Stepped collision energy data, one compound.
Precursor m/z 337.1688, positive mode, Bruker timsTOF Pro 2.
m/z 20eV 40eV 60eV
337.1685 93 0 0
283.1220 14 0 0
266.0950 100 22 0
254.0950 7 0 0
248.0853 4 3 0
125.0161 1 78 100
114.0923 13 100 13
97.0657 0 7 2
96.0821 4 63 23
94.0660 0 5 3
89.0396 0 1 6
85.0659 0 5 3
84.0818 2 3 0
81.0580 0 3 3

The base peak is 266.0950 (C14H17ClNO2+) when the collision energy is low and 125.0161 (C7H6Cl+) when it is high.
{"adduct": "[M+H]+", "formula": "C18H25ClN2O2", "smiles": "O=C(Cc1ccc(Cl)cc1)N1CCC(CO)(NCC2CC2)CC1"}
